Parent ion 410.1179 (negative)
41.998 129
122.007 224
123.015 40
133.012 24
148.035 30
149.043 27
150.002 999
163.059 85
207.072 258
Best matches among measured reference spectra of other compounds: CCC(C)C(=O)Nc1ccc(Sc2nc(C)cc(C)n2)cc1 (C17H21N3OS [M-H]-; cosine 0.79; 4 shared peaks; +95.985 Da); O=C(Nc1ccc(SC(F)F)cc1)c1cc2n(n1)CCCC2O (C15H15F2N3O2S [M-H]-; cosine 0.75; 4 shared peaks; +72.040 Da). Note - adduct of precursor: [M-H]-. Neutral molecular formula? C21H21N3O4S. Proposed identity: N-[4-({[5-(2H-1,3-BENZODIOXOL-5-YL)-1,3,4-OXADIAZOL-2-YL]METHYL}SULFANYL)PHENYL]PENTANAMIDE. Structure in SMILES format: CCCCC(=O)Nc1ccc(SCc2nnc(-c3ccc4c(c3)OCO4)o2)cc1. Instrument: Orbitrap ID-X, MSn scans merged into one pseudo-MS2. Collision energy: NCE 20/30/40/60 merged.
